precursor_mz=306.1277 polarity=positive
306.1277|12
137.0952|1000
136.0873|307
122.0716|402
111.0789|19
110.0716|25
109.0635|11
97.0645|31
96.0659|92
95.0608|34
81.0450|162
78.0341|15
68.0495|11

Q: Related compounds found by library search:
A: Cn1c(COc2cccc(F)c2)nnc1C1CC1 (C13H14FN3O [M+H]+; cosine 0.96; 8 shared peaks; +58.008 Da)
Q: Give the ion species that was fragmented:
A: [M+H]+
Q: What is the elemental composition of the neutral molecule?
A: C15H19N3O2S
Q: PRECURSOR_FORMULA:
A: C15H20N3O2S+
Q: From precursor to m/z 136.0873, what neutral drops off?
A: C8H10O2S
Q: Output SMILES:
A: COCc1ccc(S(=O)Cc2nnc(C3CC3)n2C)cc1
Q: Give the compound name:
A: 3-cyclopropyl-5-{[4-(methoxymethyl)benzenesulfinyl]methyl}-4-methyl-4H-1,2,4-triazole
Q: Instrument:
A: Bruker timsTOF Pro 2
Q: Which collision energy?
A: 20/40/60 eV combined
Q: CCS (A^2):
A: 166.1
